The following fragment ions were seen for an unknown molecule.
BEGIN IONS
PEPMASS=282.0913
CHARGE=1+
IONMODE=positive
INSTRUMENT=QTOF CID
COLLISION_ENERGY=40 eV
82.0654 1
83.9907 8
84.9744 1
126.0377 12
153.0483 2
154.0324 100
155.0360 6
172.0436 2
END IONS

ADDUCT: [M+H]+
NEUTRAL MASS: 281.0834
PRECURSOR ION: C12H16N3O3S+
FORMULA: C12H15N3O3S
RDBE: 7
GROUPS: amide; imide; thiazole
SMILES: CC(C)c1nc(C(=O)NC2CCC(=O)NC2=O)cs1
